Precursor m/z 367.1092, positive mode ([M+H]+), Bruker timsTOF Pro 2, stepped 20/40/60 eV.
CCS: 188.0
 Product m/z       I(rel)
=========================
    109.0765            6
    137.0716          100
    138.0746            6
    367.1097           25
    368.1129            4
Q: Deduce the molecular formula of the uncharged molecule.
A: C17H20Cl2N4O
Q: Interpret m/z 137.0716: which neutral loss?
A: C10H12Cl2N2
Q: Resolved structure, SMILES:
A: CCc1nn(C)cc1C(=O)NC1CCN(c2ccc(Cl)cc2Cl)C1
